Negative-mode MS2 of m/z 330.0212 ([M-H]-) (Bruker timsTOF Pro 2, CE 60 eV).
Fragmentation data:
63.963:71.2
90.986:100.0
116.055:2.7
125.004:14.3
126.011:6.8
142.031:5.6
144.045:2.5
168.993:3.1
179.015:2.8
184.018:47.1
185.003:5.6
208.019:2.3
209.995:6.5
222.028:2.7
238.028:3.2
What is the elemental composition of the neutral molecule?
C13H14ClNO5S
Which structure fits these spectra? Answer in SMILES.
COC(=O)c1cc(NC(=O)C2CCS(=O)(=O)C2)ccc1Cl
